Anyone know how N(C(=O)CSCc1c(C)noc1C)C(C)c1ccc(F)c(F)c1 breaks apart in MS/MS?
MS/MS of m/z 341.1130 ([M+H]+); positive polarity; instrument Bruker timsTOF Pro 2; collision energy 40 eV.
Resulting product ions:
- +++ (above 30% of base peak): 110.0604 [C6H8NO+]	68.0497 [C4H6N+]
- ++ (5-30%): 141.0517 [C8H7F2+]
Ion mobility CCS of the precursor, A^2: 166.1
